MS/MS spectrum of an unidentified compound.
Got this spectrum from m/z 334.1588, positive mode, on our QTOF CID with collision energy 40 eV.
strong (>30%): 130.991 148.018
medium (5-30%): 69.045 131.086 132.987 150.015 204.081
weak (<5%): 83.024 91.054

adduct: [M+H]+
neutral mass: 333.1511
formula: C17H23N3O2S
rdbe: 8
groups: sulfonamide; benzene ring; pyrazole
smiles: Cc1ccc2c(c1)CCC2NS(=O)(=O)c1cnn(CC(C)C)c1
